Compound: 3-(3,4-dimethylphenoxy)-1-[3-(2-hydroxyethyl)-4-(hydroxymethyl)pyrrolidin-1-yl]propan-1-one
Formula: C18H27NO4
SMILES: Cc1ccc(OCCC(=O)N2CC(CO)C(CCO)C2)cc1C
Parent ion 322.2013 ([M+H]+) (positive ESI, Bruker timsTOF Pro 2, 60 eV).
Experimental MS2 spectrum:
| No. | m/z | abundance [%] | Annotation |
| :-: | :-: | :-: | :-: |
| 1 | 77.0388 | 56 | C6H5+ |
| 2 | 79.0547 | 74 | C6H7+ |
| 3 | 80.0501 | 11 | C5H6N+ |
| 4 | 81.0704 | 64 | C6H9+ |
| 5 | 82.0655 | 20 | C5H8N+ |
| 6 | 83.0496 | 11 | C5H7O+ |
| 7 | 91.0546 | 49 | C7H7+ |
| 8 | 93.0705 | 12 | C7H9+ |
| 9 | 97.0654 | 10 | C6H9O+ |
| 10 | 103.0547 | 17 | C8H7+ |
| 11 | 105.0706 | 100 | C8H9+ |
| 12 | 107.0861 | 12 | C8H11+ |
| 13 | 110.0968 | 24 | C7H12N+ |
| 14 | 128.1074 | 11 | C7H14NO+ |
| 15 | 135.0819 | 12 | C9H11O+ |
| 16 | 146.1180 | 18 | C7H16NO2+ |
